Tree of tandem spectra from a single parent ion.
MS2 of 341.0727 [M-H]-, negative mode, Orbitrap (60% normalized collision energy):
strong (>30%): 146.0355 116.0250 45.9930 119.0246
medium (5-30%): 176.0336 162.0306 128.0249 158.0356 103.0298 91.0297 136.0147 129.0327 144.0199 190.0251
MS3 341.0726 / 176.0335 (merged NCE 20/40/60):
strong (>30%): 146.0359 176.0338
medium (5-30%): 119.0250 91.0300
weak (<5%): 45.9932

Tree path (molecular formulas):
C12H13N4O8-, minus C5H9O6 gives C7H4N4O2-
1. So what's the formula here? C12H14N4O8
2. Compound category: Benzoxadiazoles
3. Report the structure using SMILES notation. O=CC(Nc1ccc([N+](=O)[O-])c2nonc12)C(O)C(O)C(O)CO
4. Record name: 2-NBDG
